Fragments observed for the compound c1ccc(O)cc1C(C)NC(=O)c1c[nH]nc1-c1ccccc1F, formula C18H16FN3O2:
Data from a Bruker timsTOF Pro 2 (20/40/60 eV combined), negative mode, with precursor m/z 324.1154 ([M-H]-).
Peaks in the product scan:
324.1158 999 C18H15FN3O2-
304.1091 128 C18H14N3O2-
184.0513 819 C10H6N3O-
183.0430 77
168.0338 44
161.0522 439 C9H6FN2-
156.0457 31 C10H6NO-
141.0455 106 C9H5N2-
136.0764 25 C8H10NO-
133.0464 39
119.0505 472 C8H7O-
114.0340 28
CCS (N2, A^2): 176.6
